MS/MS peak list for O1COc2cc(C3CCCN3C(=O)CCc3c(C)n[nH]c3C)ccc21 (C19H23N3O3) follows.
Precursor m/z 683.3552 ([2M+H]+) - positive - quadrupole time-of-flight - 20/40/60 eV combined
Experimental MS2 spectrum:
342.183 100 C19H24N3O3+
220.145 2 C12H18N3O+
192.103 3 C11H14NO2+
175.076 4 C11H11O2+
151.087 9 C8H11N2O+
109.076 3 C6H9N2+
